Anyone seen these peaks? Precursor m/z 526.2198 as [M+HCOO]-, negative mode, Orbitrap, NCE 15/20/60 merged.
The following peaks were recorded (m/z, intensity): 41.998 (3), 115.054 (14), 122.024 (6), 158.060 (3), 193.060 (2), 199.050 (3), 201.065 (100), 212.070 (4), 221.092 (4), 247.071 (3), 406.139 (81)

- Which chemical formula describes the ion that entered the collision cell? C27H32N3O8-
- Assign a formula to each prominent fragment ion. 406.139 C22H20N3O5-, 41.998 CNO-
- Which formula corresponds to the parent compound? C26H31N3O6
- Double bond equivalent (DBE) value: 13
- Give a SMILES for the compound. CC(NC(=O)C1Cc2ccccc2CN1C(=O)OC(C)(C)C)C(=O)Nc1ccc2c(c1)OCCO2
